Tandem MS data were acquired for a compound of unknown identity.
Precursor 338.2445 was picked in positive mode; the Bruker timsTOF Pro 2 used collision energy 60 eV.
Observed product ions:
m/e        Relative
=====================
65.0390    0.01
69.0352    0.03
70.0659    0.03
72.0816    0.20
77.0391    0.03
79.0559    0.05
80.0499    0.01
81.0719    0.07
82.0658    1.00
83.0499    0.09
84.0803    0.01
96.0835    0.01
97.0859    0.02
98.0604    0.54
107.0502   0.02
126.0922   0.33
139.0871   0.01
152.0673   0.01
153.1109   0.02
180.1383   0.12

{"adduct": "[M+H]+", "formula": "C18H31N3O3", "smiles": "O=C(CC1CCN(C(=O)NC2CCC(O)CC2)CC1)N1CCCC1", "name": "4-[2-oxo-2-(pyrrolidin-1-yl)ethyl]-N-[(1r,4r)-4-hydroxycyclohexyl]piperidine-1-carboxamide"}
